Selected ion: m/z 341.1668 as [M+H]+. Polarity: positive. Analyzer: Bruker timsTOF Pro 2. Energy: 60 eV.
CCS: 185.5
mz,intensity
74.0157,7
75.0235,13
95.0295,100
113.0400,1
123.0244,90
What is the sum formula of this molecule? C20H21FN2O2. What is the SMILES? N(C(=O)C1CCN(C(=O)c2ccc(F)cc2)CC1)c1cccc(C)c1. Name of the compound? 1-(4-fluorobenzoyl)-N-(3-methylphenyl)piperidine-4-carboxamide.
